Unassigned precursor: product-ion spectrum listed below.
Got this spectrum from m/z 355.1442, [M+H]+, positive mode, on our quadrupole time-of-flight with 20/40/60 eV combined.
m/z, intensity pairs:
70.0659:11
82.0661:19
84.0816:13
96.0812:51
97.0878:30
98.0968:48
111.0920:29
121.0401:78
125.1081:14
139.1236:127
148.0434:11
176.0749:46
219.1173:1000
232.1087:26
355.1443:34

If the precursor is [M+H]+, then M = 355.1442 - 1.0073 = 354.1369 Da.
Tolerance 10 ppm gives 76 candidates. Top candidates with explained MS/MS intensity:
C13H16F2N8O2 +1.4 ppm, 100%
C10H17F3N8O3 -1.8 ppm, 100%
C15H22N4O4S +2.1 ppm, 100%
C20H19FN2O3 -3.0 ppm, 100%
C16H15FN8O +4.6 ppm, 100%
NOTE: C15H22N4O4S and C13H16F2N8O2 tie on coverage -> reporting C15H22N4O4S (+2.1 ppm, RDBE 7)
Breaking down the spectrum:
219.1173 C9H19N2O2S+, loss of C6H4N2O2
176.0749 C7H14NO2S+, loss of C8H9N3O2
139.1236 C8H15N2+, loss of C7H8N2O4S
121.0401 C6H5N2O+, loss of C9H18N2O3S
98.0968 C6H12N+, loss of C9H11N3O4S
97.0878 C6H11N+, loss of C9H12N3O4S
96.0812 C6H10N+, loss of C9H13N3O4S
Here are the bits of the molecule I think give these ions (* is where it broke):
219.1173 *CN1CCC(N(CC)S(C)(=O)=O)CC1
139.1236 *CN1CCC(N(*)CC)CC1
98.0968 *CN1CCC(*)CC1
97.0878 *CN1CCC(*)CC1
Pretty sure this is N-ethyl-N-(1-{[3-(furan-2-yl)-1,2,4-oxadiazol-5-yl]methyl}piperidin-4-yl)methanesulfonamide, C15H22N4O4S, SMILES CCN(C1CCN(Cc2nc(-c3ccco3)no2)CC1)S(C)(=O)=O.
